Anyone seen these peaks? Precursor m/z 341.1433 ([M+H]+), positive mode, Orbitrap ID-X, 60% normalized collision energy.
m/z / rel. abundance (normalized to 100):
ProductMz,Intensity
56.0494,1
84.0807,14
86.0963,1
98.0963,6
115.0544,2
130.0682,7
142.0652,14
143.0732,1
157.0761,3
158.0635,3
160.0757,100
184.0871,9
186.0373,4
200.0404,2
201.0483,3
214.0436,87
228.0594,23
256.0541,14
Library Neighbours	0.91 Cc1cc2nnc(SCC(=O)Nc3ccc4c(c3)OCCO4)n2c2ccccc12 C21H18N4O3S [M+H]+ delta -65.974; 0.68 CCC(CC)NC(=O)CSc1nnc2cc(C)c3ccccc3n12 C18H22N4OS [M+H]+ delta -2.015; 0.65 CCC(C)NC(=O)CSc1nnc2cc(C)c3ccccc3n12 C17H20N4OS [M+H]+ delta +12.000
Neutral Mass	340.1358
Formula	C18H20N4OS
Fragments	256.0541 C13H10N3OS+; 228.0594 C12H10N3S+; 214.0436 C11H8N3S+
Diagnostic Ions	84.0807 = tetrahydropyridinium (piperidine type)
Smiles	Cc1cc2nnc(SCC(=O)N3CCCCC3)n2c2ccccc12
